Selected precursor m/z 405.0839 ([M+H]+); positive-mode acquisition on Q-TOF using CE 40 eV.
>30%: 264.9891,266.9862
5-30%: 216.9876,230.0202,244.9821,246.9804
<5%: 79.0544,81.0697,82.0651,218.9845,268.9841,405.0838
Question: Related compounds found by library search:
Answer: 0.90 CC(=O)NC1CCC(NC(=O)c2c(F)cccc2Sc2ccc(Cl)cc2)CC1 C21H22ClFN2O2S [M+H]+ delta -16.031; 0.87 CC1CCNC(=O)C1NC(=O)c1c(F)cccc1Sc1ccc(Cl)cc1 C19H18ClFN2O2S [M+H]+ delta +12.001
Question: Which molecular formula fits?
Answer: C20H18ClFN2O2S
Question: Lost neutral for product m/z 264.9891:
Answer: C7H12N2O
Question: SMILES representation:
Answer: O=C1CC2(CN1)CC(NC(=O)c1c(F)cccc1Sc1ccc(Cl)cc1)C2
